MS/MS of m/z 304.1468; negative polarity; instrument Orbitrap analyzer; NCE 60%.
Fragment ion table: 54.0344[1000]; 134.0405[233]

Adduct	[M-H]-
Formula	C16H20FN3O2
Fragments	134.0405 C8H5FN-
Groups	amide, alcohol, benzene ring, pyrazole, aryl fluoride
Smiles	CC(C)c1cc(C(=O)NC(CO)c2ccc(F)cc2)n(C)n1
